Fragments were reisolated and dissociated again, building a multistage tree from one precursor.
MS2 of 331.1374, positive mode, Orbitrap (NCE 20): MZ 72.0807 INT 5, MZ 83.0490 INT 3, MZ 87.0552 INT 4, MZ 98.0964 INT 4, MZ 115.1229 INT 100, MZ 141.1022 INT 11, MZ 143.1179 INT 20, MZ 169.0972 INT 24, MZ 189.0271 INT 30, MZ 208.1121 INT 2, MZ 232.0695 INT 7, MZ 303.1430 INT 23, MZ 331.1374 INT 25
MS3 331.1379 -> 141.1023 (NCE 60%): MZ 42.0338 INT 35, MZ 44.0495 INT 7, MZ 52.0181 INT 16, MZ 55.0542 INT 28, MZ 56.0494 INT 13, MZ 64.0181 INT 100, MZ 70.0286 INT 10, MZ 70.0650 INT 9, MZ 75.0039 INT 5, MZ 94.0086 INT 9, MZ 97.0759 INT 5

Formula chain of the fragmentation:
C14H18F3N4O2+ -(C7H5F3N2O)-> C7H13N2O+
Question: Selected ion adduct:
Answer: [M+H]+
Question: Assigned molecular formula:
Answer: C14H17F3N4O2
Question: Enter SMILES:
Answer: CC(C)C1C(=O)NCCN1C(=O)Nc1ccc(C(F)(F)F)nc1
